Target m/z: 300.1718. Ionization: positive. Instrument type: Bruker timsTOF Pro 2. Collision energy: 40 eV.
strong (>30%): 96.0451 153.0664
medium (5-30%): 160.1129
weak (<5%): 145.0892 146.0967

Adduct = [M+H]+
Neutral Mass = 299.1634
Precursor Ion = C17H22N3O2+
Fragments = 160.1129 C11H14N+; 153.0664 C7H9N2O2+
Formula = C17H21N3O2
Rdbe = 9
Groups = aniline nitrogen, benzene ring, pyrimidine
Smiles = CC1CCN(Cc2cn(C)c(=O)n(C)c2=O)c2ccccc21
